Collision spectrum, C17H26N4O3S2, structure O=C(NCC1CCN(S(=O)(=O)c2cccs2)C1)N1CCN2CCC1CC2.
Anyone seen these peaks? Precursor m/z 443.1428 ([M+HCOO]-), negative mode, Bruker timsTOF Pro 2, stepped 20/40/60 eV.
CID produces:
m/e  I(rel)
397.137  100
443.144  47
271.020  21
82.995  15
146.959  12
161.969  7
146.042  2
